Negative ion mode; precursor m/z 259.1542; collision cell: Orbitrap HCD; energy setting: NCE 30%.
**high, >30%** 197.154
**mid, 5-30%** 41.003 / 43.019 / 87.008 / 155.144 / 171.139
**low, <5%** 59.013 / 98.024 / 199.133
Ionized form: [M-H]-
Mass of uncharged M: 260.1624
Calculated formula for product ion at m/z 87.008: C3H3O3-
Provide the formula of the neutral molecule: C13H24O5
What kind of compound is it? Organic acids and derivatives > Hydroxy acids and derivatives > Medium-chain hydroxy acids and derivatives
Detected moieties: carboxylic acid, alcohol, long alkyl chain
2D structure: CCCCCCCCC(C(=O)O)C(O)CC(=O)O
